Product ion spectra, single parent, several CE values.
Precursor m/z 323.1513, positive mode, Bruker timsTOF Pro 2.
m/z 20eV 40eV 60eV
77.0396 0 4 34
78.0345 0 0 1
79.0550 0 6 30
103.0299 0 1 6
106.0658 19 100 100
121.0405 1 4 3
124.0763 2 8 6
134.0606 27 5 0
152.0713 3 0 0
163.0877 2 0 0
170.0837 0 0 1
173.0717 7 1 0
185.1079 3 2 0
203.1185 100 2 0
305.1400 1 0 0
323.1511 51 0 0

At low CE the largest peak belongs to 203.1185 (C12H15N2O+); by high CE, 106.0658 (C7H8N+) is largest.
How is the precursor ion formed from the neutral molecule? [M+H]+. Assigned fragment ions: 203.1185 C12H15N2O+; 134.0606 C8H8NO+; 106.0658 C7H8N+; 77.0396 C6H5+. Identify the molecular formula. C18H18N4O2. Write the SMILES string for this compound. C1CC(Oc2ccc(C#N)cn2)CN1C(=O)c1cc(CC)ccn1.
